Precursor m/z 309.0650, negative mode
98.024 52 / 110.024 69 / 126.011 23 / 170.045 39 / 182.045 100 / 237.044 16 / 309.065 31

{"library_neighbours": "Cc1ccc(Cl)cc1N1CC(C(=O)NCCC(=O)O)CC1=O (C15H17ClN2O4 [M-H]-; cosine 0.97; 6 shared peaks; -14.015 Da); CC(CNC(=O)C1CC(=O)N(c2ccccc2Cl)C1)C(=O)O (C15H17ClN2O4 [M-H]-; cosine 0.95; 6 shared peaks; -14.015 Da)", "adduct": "[M-H]-", "neutral_mass": "310.0720", "formula": "C14H15ClN2O4", "fragments": "182.045 C8H8NO4-; 170.045 C7H8NO4-; 126.011 C6H5ClN-; 110.024 C5H4NO2-; 98.024 C4H4NO2-", "smiles": "O=C(O)CCNC(=O)C1CC(=O)N(c2ccc(Cl)cc2)C1", "instrument": "Bruker timsTOF Pro 2", "collision_energy": "20 eV", "ccs": "181.4"}
